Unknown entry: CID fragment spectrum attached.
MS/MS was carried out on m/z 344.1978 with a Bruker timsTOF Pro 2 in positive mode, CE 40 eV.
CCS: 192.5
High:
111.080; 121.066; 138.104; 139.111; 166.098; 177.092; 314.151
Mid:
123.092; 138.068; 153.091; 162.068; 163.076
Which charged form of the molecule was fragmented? [M+H]+. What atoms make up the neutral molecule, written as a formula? C19H25N3O3. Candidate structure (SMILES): CCn1nc(C)c(NC(=O)C2CC2c2cc(OC)ccc2OC)c1C.
